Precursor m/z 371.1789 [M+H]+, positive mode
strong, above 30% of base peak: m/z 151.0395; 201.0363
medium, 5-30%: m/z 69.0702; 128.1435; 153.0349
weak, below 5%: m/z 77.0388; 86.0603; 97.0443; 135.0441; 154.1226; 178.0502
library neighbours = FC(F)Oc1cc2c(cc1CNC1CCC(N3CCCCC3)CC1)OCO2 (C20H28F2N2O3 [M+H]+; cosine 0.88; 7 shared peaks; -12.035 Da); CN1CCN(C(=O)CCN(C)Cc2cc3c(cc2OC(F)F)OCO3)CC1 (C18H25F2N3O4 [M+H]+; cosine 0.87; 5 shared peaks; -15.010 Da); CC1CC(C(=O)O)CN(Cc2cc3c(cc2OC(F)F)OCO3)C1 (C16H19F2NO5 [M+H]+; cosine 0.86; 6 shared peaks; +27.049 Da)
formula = C18H24F2N2O4
fragments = 201.0363 C9H7F2O3+; 153.0349 C8H6FO2+; 151.0395 C8H7O3+; 128.1435 C8H18N+; 69.0702 C5H9+
diagnostic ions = 135.0441 = methylenedioxybenzyl or methoxybenzoyl
groups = urea; benzene ring
smiles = CC(C)N(CC1CCC1)C(=O)NCc1cc2c(cc1OC(F)F)OCO2
name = 3-(cyclobutylmethyl)-1-{[6-(difluoromethoxy)-1,3-dioxaindan-5-yl]methyl}-3-(propan-2-yl)urea
instrument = Bruker timsTOF Pro 2
collision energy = 40 eV
ccs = 184.7
